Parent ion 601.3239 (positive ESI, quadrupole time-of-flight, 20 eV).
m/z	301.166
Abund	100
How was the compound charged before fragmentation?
[2M+H]+
Exact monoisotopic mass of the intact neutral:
300.1586
State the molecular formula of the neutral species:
C16H20N4O2
What's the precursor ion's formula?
C32H41N8O4+
